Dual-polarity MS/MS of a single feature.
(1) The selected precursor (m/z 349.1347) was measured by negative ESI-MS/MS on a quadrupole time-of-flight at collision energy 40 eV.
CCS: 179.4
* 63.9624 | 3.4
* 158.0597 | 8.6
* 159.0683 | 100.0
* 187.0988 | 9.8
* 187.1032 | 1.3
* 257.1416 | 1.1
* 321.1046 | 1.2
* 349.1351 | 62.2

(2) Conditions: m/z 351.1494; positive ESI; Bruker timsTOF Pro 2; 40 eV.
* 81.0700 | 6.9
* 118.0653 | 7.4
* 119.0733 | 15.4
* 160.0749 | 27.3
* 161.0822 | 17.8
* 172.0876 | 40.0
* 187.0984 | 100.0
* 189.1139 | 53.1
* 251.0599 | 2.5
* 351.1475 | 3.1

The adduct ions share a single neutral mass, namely 350.1420 from 349.1347 as [M-H]-; 350.1421 from 351.1494 as [M+H]+.
Question: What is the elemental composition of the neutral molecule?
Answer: C16H22N4O3S
Question: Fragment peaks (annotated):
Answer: from the [M+H]+ precursor, 189.1139 C10H13N4+, 187.0984 C10H11N4+, 172.0876 C10H10N3+, 161.0822 C8H9N4+, 81.0700 C6H9+
Question: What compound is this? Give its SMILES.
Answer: CCn1cnnc1-c1ccccc1NS(=O)(=O)CC1CCCCO1
